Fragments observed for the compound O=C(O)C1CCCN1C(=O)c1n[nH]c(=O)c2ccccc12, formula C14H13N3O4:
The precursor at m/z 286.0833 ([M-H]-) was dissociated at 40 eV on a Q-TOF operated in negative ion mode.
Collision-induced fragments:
30-100%	144.0444 / 145.0399 / 242.0934
5-30%	81.0456 / 102.0340 / 132.0451 / 171.0550 / 185.0355 / 199.0872 / 212.0500 / 240.0736
0-5%	117.0345 / 131.0392 / 133.0539 / 170.0564 / 171.0409
CCS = 164.5
